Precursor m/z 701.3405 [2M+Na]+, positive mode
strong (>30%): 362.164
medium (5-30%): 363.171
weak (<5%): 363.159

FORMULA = C20H22FN3O
RDBE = 11
INSTRUMENT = Bruker timsTOF Pro 2
COLLISION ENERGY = stepped 20/40/60 eV
CCS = 272.5
